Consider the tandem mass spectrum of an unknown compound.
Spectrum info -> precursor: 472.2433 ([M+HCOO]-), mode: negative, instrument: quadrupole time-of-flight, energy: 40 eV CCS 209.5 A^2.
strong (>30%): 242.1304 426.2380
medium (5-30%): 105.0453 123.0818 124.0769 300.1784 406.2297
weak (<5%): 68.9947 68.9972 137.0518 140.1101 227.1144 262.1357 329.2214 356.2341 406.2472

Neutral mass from [M+HCOO]-: 472.2433 - 44.9982 = 427.2451 Da.
Accurate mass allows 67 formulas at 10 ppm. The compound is C22H32F3N3O2 (+1.0 ppm, 7 rings plus double bonds).
Proposed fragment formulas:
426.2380 C22H31F3N3O2-, loss of formic acid from the adduct (CH2O2)
406.2297 C22H30F2N3O2-, loss of CH3FO2
242.1304 C14H16N3O-, loss of C9H17F3O3
124.0769 C7H10NO-, loss of C16H23F3N2O3
105.0453 C6H5N2-, loss of C17H28F3NO4
Note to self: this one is Cn1ccc(C(NC(=O)C2CCC(NC(=O)CC3CCCCC3)CC2)C(F)(F)F)c1, C22H32F3N3O2.
